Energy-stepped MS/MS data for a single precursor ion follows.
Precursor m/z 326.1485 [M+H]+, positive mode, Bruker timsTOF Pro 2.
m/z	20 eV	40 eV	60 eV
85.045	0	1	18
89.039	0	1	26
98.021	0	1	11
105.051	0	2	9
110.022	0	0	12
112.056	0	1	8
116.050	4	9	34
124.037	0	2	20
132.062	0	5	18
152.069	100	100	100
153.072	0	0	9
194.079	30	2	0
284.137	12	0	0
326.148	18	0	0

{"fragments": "284.137 C14H17F3N3+, 194.079 C8H11F3NO+, 152.069 C6H9F3N+, 132.062 C6H8F2N+, 124.037 C4H5F3N+, 116.050 C5H7FNO+, 110.022 C3H3F3N+, 98.021 C2H3F3N+", "formula": "C16H18F3N3O", "smiles": "CC(=O)N1CC(NCc2ccc(C#N)cc2)CCC1C(F)(F)F", "name": "4-({[1-acetyl-6-(trifluoromethyl)piperidin-3-yl]amino}methyl)benzonitrile"}
